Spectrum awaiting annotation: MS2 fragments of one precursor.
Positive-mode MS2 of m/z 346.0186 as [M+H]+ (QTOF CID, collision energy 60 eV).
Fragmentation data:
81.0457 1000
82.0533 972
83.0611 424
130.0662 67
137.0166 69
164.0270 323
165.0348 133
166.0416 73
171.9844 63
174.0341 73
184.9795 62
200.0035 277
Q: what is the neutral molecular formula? C13H13Cl2N3O2S. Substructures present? sulfonamide; benzene ring; imidazole; aryl chloride. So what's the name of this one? 5,7-dichloro-2-[(1-methyl-1H-imidazol-4-yl)sulfonyl]-1,2,3,4-tetrahydroisoquinoline. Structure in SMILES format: Cn1cnc(S(=O)(=O)N2CCc3c(Cl)cc(Cl)cc3C2)c1.
